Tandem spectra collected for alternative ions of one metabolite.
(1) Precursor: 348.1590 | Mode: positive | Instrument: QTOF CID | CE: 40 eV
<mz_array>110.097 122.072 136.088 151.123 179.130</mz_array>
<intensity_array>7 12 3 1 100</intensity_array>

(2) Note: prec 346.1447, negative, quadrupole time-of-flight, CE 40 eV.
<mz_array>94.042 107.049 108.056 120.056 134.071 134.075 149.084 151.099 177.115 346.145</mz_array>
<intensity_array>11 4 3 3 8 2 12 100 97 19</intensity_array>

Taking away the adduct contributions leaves 347.1517 from 348.1590 as [M+H]+, 347.1520 from 346.1447 as [M-H]-.
1. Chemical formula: C17H22ClN5O
2. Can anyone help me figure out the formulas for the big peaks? from the [M+H]+ precursor, 179.130 C9H15N4+, 136.088 C7H10N3+, 122.072 C6H8N3+, 110.097 C7H12N+
3. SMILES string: c1cccc(Cl)c1CNC(=O)C(C)N1CCC(c2nnc[nH]2)CC1
